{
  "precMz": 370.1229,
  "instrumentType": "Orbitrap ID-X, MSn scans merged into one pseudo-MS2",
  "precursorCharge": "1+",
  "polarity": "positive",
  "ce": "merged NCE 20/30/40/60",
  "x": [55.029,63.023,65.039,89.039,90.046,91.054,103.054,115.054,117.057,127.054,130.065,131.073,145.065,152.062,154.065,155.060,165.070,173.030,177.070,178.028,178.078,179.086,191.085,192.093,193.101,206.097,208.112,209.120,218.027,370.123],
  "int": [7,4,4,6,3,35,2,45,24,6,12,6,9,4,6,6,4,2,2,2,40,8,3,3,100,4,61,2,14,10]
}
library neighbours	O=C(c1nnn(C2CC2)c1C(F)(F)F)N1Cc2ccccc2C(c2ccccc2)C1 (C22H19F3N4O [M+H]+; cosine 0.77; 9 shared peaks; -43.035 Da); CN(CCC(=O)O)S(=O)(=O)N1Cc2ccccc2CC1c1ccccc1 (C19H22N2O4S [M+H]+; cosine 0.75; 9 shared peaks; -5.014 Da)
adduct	[M+H]+
neutral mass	369.1147
formula	C19H19N3O3S
fragments	208.112 C15H14N+, 193.101 C15H13+, 179.086 C14H11+, 178.078 C14H10+, 130.065 C9H8N+, 117.057 C8H7N+, 115.054 C9H7+, 91.054 C7H7+
smiles	Cc1onc(N)c1S(=O)(=O)N1Cc2ccccc2C(c2ccccc2)C1
